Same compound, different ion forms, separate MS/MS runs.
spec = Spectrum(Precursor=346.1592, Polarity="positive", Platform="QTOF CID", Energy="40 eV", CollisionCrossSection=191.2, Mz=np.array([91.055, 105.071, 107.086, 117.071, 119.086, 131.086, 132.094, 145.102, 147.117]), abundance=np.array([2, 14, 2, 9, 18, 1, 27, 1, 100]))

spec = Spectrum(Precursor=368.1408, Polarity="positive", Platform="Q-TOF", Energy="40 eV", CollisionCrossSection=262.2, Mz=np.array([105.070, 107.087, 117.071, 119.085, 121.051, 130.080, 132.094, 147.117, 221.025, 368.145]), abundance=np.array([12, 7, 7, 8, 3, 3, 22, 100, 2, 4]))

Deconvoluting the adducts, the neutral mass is 345.1519 from 346.1592 as [M+H]+; 345.1516 from 368.1408 as [M+Na]+.
Elemental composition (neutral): C18H23N3O2S. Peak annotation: from the [M+H]+ precursor, 147.117 C11H15+; 132.094 C10H12+; 119.086 C9H11+; 117.071 C9H9+. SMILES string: C1CCN(Cc2nnc(SCc3ccc(C(C)(C)C)cc3)o2)C1=O.
